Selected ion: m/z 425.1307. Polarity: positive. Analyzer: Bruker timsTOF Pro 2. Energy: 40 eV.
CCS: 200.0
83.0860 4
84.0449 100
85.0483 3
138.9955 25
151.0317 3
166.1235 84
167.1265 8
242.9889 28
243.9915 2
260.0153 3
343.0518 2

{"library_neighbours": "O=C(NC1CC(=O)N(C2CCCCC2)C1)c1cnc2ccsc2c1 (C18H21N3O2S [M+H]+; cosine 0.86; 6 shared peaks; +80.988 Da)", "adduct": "[M+H]+", "formula": "C20H25ClN2O4S", "smiles": "O=C1CC(NC(=O)C2(S(=O)(=O)c3ccc(Cl)cc3)CC2)CN1C1CCCCC1"}
